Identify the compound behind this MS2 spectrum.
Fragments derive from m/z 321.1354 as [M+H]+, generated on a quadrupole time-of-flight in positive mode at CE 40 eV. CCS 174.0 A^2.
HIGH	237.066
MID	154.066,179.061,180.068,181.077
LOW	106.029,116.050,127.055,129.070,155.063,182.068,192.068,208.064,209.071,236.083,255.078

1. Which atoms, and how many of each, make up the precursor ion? C18H17N4O2+
2. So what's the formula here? C18H16N4O2
3. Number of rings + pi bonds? 13
4. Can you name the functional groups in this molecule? amide, nitrile, benzene ring, furan, pyrazole
5. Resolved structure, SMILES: N#CCCCNC(=O)c1cc(-c2ccco2)nn1-c1ccccc1
